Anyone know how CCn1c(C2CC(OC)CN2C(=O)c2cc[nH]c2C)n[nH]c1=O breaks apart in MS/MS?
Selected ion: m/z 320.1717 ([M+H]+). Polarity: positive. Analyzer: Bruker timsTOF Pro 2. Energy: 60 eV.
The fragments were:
>30% | 108.0450 [C6H6NO+]
5-30% | 68.0496 [C4H6N+]	80.0500 [C5H6N+]	86.0345 [C2H4N3O+]
<5% | 114.0660 [C4H8N3O+]
